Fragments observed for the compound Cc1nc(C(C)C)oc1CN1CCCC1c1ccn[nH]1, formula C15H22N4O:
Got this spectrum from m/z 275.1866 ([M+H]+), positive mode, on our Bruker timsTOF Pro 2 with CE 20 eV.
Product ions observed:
121.0765; 6% <C7H9N2+>
136.0874; 3% <C7H10N3+>
138.0921; 100% <C8H12NO+>
138.1037; 33% <C7H12N3+>
150.1030; 6% <C8H12N3+>
275.1877; 3% <C15H23N4O+>
CCS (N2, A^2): 166.9
